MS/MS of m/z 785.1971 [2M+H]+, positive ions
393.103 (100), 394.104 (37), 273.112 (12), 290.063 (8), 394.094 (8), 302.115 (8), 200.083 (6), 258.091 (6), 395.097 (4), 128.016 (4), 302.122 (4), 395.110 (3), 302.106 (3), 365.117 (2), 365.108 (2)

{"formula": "C20H16N4O3S", "precursor_ion": "C40H33N8O6S2+", "name": "2-[(1-{2-oxo-3-phenyl-2H-[1,2,4]triazino[2,3-c]quinazolin-6-yl}ethyl)sulfanyl]acetic acid", "smiles": "CC(SCC(=O)O)c1nc2ccccc2c2nc(=O)c(-c3ccccc3)nn12", "instrument": "Bruker timsTOF Pro 2", "collision_energy": "stepped 20/40/60 eV", "ccs": "248.8"}
